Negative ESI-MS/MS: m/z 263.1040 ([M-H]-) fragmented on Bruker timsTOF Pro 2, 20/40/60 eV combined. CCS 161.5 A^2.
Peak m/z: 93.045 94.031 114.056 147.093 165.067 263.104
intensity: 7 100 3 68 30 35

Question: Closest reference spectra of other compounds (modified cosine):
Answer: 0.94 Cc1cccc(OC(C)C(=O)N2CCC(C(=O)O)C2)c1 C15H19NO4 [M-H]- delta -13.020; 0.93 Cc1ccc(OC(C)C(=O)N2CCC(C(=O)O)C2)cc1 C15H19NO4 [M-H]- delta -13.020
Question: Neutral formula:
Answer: C13H16N2O4
Question: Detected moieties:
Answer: carboxylic acid, amide, pyridine, pyrrolidine
Question: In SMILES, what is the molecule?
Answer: CC(Oc1cccnc1)C(=O)N1CCC(C(=O)O)C1
